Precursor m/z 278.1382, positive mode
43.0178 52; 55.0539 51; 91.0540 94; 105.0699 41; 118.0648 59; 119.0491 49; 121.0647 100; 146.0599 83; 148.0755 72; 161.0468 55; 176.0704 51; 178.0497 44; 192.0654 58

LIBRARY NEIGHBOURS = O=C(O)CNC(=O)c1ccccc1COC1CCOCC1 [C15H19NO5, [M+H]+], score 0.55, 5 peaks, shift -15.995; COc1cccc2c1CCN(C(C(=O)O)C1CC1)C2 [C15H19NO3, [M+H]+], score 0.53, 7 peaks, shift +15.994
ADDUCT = [M+H-H2O]+
CANDIDATE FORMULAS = C13H23F2NO2S (-0.9 ppm), C15H21NO5 (-1.6 ppm), C11H17F4N5 (-1.8 ppm); 9 CHNOPSFCl formulas within 5 ppm
FORMULA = C15H21NO5
FRAGMENTS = 148.0755 C9H10NO+; 146.0599 C9H8NO+; 121.0647 C8H9O+; 118.0648 C8H8N+; 91.0540 C7H7+
CLASS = Organoheterocyclic compounds > Isoindoles and derivatives > Isoindoles
SMILES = COc1c(C)c(OCC(O)C(C)(C)O)cc2c1CNC2=O
NAME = Arcopiniol C
INSTRUMENT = Orbitrap ID-X
COLLISION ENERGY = 60% (normalized)
